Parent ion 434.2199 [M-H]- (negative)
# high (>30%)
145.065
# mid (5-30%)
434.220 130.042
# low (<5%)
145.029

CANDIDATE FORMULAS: C24H29N5O3 (+0.3 ppm), C16H31ClFN9O2 (-0.3 ppm), C19H37F4NOS2 (+4.4 ppm); 46 CHNOPSFCl formulas within 5 ppm
FORMULA: C24H29N5O3
FRAGMENTS: 145.065 C10H9O-
RDBE: 13
SMILES: N1(c2cc(N3CCCC(NC(=O)c4coc5ccc(CC)cc45)C3)ncn2)CCOCC1
INSTRUMENT: Orbitrap ID-X
COLLISION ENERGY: NCE 20/45/60 merged
